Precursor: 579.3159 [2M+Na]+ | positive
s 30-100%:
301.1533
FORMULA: C15H22N2O3
FRAGMENTS: 301.1533 C15H22N2NaO3+
INSTRUMENT: Bruker timsTOF Pro 2
COLLISION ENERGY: 40 eV
CCS: 248.7
